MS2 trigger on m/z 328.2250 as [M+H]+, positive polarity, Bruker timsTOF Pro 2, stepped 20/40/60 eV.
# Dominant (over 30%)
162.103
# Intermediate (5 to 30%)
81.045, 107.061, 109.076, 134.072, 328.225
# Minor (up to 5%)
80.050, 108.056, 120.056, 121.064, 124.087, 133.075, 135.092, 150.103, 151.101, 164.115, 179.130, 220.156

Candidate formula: C17H25N7
Proposed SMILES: CCc1nc2n(n1)CC(NCc1cnc(N3CCCC3)nc1)CC2
